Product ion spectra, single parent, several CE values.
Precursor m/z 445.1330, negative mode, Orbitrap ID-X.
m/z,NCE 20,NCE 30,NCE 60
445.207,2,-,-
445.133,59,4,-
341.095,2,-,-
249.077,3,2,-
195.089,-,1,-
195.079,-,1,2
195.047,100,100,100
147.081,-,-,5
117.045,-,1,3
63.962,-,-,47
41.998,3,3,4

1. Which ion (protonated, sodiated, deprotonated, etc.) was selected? [M-H]-
2. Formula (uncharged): C24H22N4O3S
3. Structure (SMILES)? O=S(=O)(Nc1ccccc1Cc1nc(-c2cccnc2)no1)c1ccc2c(c1)CCCC2
